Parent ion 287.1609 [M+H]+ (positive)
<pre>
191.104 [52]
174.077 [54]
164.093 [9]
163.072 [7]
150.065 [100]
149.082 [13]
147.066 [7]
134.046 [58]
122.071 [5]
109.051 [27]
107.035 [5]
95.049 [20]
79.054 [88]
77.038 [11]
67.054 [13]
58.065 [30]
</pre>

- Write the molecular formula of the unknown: C14H18N6O
- Candidate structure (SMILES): Nc1nc(NC2CC2)c2ncn(C3C=CC(CO)C3)c2n1
- Assigned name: abacavir
- Instrument: Orbitrap ID-X
- Collision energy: NCE 60%
